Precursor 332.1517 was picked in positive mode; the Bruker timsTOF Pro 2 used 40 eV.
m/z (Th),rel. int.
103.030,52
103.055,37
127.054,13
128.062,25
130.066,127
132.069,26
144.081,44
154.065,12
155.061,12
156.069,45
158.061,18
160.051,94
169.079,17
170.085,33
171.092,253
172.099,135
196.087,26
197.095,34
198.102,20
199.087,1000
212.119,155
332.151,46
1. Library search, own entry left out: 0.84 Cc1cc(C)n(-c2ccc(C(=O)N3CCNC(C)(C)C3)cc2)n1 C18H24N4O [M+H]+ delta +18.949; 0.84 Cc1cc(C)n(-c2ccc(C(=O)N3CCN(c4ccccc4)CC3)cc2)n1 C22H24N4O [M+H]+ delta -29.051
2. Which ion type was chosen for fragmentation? [M+H]+
3. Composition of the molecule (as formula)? C19H17N5O
4. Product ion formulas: 212.119 C13H14N3+, 199.087 C12H11N2O+, 171.092 C11H11N2+
5. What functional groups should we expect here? amide, nitrile, benzene ring, pyridine, pyrazole
6. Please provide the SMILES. Cc1cc(C)n(-c2ccc(C(=O)N(C)c3ncccc3C#N)cc2)n1
